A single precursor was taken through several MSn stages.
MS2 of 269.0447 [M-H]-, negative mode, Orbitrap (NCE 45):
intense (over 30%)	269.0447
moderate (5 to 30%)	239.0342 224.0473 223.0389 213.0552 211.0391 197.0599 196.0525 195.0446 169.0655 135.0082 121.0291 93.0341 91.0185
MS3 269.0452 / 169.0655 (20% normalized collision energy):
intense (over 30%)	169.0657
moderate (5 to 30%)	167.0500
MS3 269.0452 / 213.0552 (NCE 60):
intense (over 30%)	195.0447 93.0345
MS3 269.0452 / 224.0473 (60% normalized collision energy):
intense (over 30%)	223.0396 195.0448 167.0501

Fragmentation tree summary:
C15H9O5-, minus C2O2 gives C13H9O3-
C15H9O5-, minus CHO2 gives C14H8O3-
1. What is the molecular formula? C15H10O5
2. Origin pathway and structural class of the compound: Shikimates and Phenylpropanoids > Flavonoids
3. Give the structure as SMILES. c1c(O)ccc2c(=O)c(O)c(-c3ccc(O)cc3)oc12
4. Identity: 3,7,4'-Trihydroxyflavone
